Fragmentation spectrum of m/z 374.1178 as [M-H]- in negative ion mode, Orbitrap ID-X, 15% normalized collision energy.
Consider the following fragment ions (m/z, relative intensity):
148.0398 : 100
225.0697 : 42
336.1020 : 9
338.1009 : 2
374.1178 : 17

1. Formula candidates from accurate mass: C18H21N3O4S (-0.5 ppm), C13H22ClN7O2S (+1.7 ppm), C12H27Cl2N5O2S (-3.1 ppm); 56 CHNOPSFCl formulas within 5 ppm
2. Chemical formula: C18H21N3O4S
3. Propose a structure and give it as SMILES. COc1ccc(CC(=O)N2CCc3ccc(S(=O)(=O)NCC)cc32)nc1
